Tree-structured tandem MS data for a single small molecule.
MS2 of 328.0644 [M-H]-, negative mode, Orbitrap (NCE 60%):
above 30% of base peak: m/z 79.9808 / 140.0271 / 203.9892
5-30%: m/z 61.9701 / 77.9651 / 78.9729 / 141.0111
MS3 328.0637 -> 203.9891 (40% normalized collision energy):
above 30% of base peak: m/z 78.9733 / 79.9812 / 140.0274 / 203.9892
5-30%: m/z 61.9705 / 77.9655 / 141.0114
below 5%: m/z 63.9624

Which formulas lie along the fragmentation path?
C12H15ClN5O2S- -(C5H8N4)-> C7H7ClNO2S-
Question: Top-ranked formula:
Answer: C12H16ClN5O2S
Question: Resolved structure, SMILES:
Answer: Cc1cc(S(=O)(=O)NCc2nc(N(C)C)n[nH]2)ccc1Cl
